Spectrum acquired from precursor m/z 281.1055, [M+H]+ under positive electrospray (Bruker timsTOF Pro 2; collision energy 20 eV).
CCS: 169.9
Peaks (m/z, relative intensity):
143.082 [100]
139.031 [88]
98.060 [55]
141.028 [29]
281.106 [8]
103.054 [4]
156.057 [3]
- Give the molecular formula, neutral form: C14H17ClN2O2
- Structure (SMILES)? CC(NC(=O)C1CCCC(=O)N1)c1ccccc1Cl
- Structure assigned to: (2R)-N-[(1S)-1-(2-chlorophenyl)ethyl]-6-oxopiperidine-2-carboxamide
